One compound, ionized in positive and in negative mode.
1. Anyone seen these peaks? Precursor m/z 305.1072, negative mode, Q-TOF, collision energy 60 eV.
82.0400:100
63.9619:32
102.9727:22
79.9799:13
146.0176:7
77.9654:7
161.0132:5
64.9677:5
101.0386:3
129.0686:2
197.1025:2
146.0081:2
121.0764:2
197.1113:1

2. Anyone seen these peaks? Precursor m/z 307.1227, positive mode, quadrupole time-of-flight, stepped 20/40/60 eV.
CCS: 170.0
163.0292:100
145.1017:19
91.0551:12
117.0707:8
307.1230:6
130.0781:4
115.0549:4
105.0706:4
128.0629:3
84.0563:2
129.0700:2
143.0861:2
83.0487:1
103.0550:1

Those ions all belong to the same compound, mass 306.1145 from 305.1072 as [M-H]-, 306.1154 from 307.1227 as [M+H]+.
formula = C14H18N4O2S
fragments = from the [M-H]- precursor, 161.0132 C3H5N4O2S-; 82.0400 C3H4N3-; 79.9799 H2NO2S-; 77.9654 NO2S-; 63.9619 O2S-
smiles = Cn1nncc1S(=O)(=O)NC1C(c2ccccc2)C1(C)C
